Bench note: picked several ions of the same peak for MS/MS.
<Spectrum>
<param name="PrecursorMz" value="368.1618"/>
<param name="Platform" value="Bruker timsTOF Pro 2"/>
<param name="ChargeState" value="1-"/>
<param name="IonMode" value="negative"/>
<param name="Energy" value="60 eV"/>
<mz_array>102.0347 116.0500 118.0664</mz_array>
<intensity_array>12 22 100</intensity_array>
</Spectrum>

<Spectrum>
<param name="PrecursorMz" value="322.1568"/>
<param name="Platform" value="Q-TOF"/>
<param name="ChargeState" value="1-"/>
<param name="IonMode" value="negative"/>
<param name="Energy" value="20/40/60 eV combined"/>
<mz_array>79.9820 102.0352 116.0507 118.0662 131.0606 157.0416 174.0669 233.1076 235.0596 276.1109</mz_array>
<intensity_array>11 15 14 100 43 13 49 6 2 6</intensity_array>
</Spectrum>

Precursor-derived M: 323.1636 from 368.1618 as [M+HCOO]-; 323.1641 from 322.1568 as [M-H]-.
{"formula": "C19H21N3O2", "fragments": "from the [M-H]- precursor, 174.0669 C9H8N3O-; 131.0606 C8H7N2-; 118.0662 C8H8N-; 116.0507 C8H6N-; 102.0352 C7H4N-", "smiles": "CCOC(CNC(=O)NCc1cccc(C#N)c1)c1ccccc1", "name": "3-[(3-cyanophenyl)methyl]-1-(2-ethoxy-2-phenylethyl)urea"}
